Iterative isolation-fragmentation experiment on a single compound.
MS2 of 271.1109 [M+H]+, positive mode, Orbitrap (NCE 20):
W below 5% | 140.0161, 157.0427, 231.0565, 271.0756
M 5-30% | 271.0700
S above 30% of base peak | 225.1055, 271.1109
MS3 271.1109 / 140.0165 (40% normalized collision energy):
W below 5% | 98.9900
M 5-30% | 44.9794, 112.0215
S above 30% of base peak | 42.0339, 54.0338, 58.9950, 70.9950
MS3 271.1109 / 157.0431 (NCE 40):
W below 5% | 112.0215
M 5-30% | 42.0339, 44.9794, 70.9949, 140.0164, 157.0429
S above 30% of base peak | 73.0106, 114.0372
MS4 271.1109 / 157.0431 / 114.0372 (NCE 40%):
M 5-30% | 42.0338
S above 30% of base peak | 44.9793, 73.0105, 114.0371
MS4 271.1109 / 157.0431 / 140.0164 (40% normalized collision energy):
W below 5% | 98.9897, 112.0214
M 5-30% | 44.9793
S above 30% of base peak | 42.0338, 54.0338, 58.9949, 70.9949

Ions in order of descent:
C12H19N2O3S+, minus C6H13NO2 gives C6H6NOS+
C12H19N2O3S+, minus C6H10O2 gives C6H9N2OS+, minus CHNO gives C5H8NS+
C12H19N2O3S+, minus C6H10O2 gives C6H9N2OS+, minus H3N gives C6H6NOS+
Question: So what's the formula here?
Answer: C12H18N2O3S
Question: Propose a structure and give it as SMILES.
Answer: Cc1nc(C)c(C(=O)NC(C)(C(=O)O)C(C)C)s1
